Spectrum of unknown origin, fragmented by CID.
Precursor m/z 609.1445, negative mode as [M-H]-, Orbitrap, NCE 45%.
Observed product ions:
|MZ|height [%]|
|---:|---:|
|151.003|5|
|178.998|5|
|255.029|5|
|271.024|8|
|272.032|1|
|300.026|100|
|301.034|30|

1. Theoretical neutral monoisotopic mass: 610.1534
2. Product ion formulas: 301.034 C15H9O7-, 300.026 C15H8O7-, 271.024 C14H7O6-
3. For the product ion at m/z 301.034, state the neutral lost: C12H20O9
4. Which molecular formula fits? C27H30O16
5. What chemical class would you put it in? Flavonoid glycosides
6. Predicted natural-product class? Shikimates and Phenylpropanoids; Flavonoids
7. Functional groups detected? phenol, alcohol, glycoside, benzene ring
8. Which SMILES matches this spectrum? CC1OC(OCC2OC(Oc3c(-c4ccc(O)c(O)c4)oc4cc(O)cc(O)c4c3=O)C(O)C(O)C2O)C(O)C(O)C1O
9. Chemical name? RUTIN
